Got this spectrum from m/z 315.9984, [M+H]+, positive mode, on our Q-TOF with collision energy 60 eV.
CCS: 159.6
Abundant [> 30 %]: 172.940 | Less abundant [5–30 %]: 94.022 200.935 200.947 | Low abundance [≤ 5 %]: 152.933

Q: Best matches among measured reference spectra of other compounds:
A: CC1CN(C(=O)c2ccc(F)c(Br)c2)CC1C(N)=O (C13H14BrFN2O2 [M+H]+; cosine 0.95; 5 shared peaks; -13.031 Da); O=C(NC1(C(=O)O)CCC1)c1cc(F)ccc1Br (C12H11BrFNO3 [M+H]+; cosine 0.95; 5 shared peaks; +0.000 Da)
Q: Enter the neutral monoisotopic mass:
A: 314.9906
Q: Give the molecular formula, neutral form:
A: C12H11BrFNO3
Q: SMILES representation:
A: O=C(O)C1CCCN1C(=O)c1cc(F)cc(Br)c1
Q: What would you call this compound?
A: (2R)-1-(3-bromo-5-fluorobenzoyl)pyrrolidine-2-carboxylic acid
